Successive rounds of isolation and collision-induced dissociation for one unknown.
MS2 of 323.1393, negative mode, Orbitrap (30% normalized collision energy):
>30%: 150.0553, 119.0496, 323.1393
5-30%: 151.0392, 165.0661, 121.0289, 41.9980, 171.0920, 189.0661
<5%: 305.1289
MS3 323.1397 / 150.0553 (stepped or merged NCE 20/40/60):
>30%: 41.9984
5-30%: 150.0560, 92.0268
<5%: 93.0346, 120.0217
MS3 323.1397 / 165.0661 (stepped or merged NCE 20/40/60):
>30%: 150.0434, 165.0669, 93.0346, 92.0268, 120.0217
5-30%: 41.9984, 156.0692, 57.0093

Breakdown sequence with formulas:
C19H19N2O3-, minus C11H11NO gives C8H8NO2-
{"adduct": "[M-H]-", "formula": "C19H20N2O3", "smiles": "CCC1=NN(C(=O)c2ccc(OC)cc2)C(O)(c2ccccc2)C1", "name": "3-ethyl-1-(4-methoxybenzoyl)-5-phenyl-4,5-dihydro-1H-pyrazol-5-ol"}
